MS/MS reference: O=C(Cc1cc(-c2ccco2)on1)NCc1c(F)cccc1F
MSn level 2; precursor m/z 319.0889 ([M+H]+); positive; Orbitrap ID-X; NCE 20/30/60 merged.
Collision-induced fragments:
productMz 65.0383, height 4
productMz 92.0491, height 3, ion C6H6N+
productMz 95.0124, height 17, ion C5H3O2+
productMz 120.0440, height 3, ion C7H6NO+
productMz 127.0349, height 100, ion C7H5F2+
productMz 144.0615, height 9, ion C7H8F2N+
productMz 166.0494, height 5
productMz 176.0340, height 2, ion C9H6NO3+
productMz 302.0625, height 17, ion C16H10F2NO3+
productMz 319.0889, height 17, ion C16H13F2N2O3+
